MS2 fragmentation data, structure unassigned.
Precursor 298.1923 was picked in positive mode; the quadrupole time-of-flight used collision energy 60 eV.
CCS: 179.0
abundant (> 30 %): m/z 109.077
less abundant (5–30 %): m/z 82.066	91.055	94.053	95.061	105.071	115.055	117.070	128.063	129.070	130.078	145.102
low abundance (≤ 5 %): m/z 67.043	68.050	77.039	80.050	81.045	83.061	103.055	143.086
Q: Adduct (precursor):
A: [M+H]+
Q: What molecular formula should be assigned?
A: C18H23N3O
Q: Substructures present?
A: amide, benzene ring, pyrazole
Q: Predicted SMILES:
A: CC(C(=O)NC1c2ccccc2CCC1C)c1ccnn1C
